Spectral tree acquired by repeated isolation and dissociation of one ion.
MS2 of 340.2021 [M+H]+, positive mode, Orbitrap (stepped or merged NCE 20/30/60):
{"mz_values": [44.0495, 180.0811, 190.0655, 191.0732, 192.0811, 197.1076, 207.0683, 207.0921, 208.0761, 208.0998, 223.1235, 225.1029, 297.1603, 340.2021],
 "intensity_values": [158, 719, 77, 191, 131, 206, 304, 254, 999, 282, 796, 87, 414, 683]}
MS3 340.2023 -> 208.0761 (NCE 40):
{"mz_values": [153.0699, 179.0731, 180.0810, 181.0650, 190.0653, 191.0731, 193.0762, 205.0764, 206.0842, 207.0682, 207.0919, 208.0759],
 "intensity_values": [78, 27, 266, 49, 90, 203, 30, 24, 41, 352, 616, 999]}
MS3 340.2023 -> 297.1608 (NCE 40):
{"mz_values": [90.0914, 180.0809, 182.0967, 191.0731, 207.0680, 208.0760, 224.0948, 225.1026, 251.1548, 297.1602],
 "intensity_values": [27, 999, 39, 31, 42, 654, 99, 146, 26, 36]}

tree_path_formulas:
C20H26N3O2+ -(C6H16N2O)-> C14H10NO+
C20H26N3O2+ -(C2H5N)-> C18H21N2O2+
{"formula": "C20H25N3O2", "name": "methylergonovine", "smiles": "CCC(CO)NC(=O)C1C=C2c3cccc4[nH]cc(c34)CC2N(C)C1"}
